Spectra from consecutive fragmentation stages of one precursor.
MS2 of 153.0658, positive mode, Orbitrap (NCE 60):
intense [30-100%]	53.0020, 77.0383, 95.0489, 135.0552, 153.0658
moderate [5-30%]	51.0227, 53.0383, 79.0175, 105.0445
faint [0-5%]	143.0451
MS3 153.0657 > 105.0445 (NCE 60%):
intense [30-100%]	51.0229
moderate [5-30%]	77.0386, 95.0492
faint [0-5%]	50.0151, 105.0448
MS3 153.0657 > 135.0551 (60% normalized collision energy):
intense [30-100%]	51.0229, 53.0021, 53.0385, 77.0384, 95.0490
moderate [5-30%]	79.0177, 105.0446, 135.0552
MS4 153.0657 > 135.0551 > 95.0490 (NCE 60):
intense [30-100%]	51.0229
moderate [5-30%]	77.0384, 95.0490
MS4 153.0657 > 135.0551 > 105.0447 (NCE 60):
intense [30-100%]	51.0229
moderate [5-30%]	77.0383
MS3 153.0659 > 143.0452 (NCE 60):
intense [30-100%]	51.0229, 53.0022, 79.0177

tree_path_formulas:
C7H9N2O2+ -(CH4O2)-> C6H5N2+
C7H9N2O2+ -(H2O)-> C7H7N2O+ -(CN2)-> C6H7O+
C7H9N2O2+ -(H2O)-> C7H7N2O+ -(CH2O)-> C6H5N2+
Adduct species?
[M+H]+
What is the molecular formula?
C7H8N2O2
Which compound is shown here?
5,6-dihydro-4H-pyrrolo[1,2-b]pyrazole-2-carboxylic acid
Structure, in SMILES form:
O=C(O)c1cc2n(n1)CCC2
